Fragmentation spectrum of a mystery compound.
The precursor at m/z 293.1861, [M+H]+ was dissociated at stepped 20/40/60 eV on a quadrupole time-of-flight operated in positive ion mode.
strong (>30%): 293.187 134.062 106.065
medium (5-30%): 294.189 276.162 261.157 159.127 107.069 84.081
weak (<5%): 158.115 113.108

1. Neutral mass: 292.1787
2. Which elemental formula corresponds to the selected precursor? C16H25N2O3+
3. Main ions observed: 276.162 C16H22NO3+; 159.127 C8H17NO2+; 134.062 C8H8NO+; 106.065 C7H8N+; 84.081 C5H10N+
4. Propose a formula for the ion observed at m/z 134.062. C8H8NO+
5. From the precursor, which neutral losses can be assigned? H3N (ammonia) to 276.162
6. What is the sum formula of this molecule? C16H24N2O3
7. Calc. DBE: 6
8. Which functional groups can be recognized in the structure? amide; methoxy; tertiary amine; benzene ring; morpholine
9. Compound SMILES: COCC1CN(Cc2ccc(C(N)=O)cc2)CC(C)(C)O1
